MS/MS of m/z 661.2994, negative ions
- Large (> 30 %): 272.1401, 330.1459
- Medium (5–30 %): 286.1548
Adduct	[2M-H]-
Formula	C17H21N3O4
Fragments	330.1459 C17H20N3O4-, 286.1548 C16H20N3O2-, 272.1401 C15H18N3O2-
Smiles	CC(C)CCn1ccc(NC(=O)c2cccc(OCC(=O)O)c2)n1
Instrument	Bruker timsTOF Pro 2
Collision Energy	40 eV
Ccs	244.0
